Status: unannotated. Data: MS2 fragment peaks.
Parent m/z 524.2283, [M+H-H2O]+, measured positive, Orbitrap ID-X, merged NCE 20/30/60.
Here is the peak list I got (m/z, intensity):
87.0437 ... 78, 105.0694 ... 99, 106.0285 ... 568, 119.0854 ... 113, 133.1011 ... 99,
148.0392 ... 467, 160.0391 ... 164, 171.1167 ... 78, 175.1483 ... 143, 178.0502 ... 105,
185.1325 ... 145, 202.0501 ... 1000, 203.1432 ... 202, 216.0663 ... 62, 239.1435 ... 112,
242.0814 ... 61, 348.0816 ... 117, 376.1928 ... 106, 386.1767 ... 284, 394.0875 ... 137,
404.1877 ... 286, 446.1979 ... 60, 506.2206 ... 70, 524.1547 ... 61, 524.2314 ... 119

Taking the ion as [M+H-H2O]+, the neutral mass is 524.2283 + 17.0033 = 541.2316 Da.
Of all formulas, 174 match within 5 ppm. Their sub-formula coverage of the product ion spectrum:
C25H32ClN9O3 -0.1 ppm, 94%
C24H32N9O4P +0.2 ppm, 94%
C29H35NO9 +0.8 ppm, 93%
Tied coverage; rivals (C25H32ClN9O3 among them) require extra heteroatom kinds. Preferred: C29H35NO9, +0.8 ppm, RDBE 13.
Main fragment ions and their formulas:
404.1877 C25H26NO4+, loss of C4H8O4
386.1767 C25H24NO3+, loss of C4H10O5
376.1928 C24H26NO3+, loss of C5H8O5
203.1432 C14H19O+, loss of C15H15NO7
202.0501 C11H8NO3+, loss of C18H26O5
160.0391 C9H6NO2+, loss of C20H28O6
119.0854 C9H11+, loss of C20H23NO8
Compound: 7-deacetylpyripyropene A. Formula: C29H35NO9. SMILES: CC12Oc3cc(-c4cccnc4)oc(=O)c3C(O)C1C1(C)CCC(OC(C)=O)C(C)(COC(C)=O)C1CC2O.
What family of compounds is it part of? Lipids and lipid-like molecules > Steroids and steroid derivatives > Steroid lactones
Family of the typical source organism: Trichocomaceae
